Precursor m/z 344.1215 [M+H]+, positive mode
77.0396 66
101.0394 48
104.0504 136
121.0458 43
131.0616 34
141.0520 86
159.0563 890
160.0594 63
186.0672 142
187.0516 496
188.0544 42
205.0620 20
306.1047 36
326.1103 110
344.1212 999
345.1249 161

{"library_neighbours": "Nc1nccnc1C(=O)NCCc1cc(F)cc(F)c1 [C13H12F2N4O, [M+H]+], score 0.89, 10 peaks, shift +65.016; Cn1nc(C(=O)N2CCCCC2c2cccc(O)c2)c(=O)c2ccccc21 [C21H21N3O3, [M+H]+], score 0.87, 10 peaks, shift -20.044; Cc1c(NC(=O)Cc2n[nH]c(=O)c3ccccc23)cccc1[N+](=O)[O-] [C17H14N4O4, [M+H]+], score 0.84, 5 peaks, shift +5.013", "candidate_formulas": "C18H15F2N3O2 (+2.9 ppm), C11H23FN3O4PS (+3.3 ppm), C13H16ClF2N7 (+5.4 ppm), C17H17N3O5 (-7.6 ppm); 70 CHNOPSFCl formulas within 10 ppm", "formula": "C18H15F2N3O2", "fragments": "326.1103 C18H14F2N3O+; 187.0516 C10H7N2O2+; 141.0520 C8H7F2+", "neutral_losses": "H2O (water) to 326.1103", "smiles": "Cn1nc(C(=O)NCCc2cc(F)cc(F)c2)c(=O)c2ccccc21", "instrument": "Bruker timsTOF Pro 2", "collision_energy": "stepped 20/40/60 eV", "ccs": "174.8"}
